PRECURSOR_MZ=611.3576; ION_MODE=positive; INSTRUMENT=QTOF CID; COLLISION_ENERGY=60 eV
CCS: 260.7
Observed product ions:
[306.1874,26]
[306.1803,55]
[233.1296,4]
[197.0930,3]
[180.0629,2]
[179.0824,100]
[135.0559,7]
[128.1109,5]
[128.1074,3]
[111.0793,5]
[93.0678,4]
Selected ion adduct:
[2M+H]+
Mass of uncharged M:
305.1739
Which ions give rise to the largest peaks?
306.1803 C16H24N3O3+, 179.0824 C9H11N2O2+, 135.0559 C7H7N2O+
State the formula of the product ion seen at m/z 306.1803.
C16H24N3O3+
Chemical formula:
C16H23N3O3
Structural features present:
amide, pyrazole
What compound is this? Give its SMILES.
CC1Cc2c(C(=O)N3CC4(CCCCO4)C3)n[nH]c2C(C)O1
Title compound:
rac-2-[(5R,7S)-5,7-dimethyl-1H,4H,5H,7H-pyrano[3,4-c]pyrazole-3-carbonyl]-5-oxa-2-azaspiro[3.5]nonane
